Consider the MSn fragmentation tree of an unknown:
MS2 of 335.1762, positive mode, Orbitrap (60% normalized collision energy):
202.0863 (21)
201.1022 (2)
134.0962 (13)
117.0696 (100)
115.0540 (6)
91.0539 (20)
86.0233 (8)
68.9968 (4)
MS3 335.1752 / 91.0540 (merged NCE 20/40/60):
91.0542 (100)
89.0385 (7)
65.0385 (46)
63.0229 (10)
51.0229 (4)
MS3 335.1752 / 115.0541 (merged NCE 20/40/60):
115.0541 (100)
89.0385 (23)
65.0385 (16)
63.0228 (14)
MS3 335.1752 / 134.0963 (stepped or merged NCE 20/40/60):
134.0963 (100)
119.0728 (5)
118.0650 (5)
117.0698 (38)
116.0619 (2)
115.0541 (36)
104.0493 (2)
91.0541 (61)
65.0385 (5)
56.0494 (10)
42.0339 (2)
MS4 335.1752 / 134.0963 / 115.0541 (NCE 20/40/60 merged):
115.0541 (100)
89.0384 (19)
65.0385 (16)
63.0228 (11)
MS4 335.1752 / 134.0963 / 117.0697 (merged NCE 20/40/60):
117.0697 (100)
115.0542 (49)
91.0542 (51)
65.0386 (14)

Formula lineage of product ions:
C21H23N2O2+, minus C14H16N2O2 gives C7H7+
C21H23N2O2+, minus C12H16N2O2 gives C9H7+
C21H23N2O2+, minus C12H11NO2 gives C9H12N+, minus H5N gives C9H7+
C21H23N2O2+, minus C12H11NO2 gives C9H12N+, minus H3N gives C9H9+
PRECURSOR_TYPE: [M+H]+. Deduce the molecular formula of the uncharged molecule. C21H22N2O2. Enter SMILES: c1ccc(CC2COC(CC3=NC(Cc4ccccc4)CO3)=N2)cc1.
